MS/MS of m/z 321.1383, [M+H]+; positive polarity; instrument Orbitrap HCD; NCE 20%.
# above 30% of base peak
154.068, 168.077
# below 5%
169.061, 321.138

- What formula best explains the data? C15H20N4O2S
- Which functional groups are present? amide, thiazole
- Output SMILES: C(C)(C)(NC(=O)c1nc(C)c(C)[nH]c1=O)c1nc(C)c(C)s1
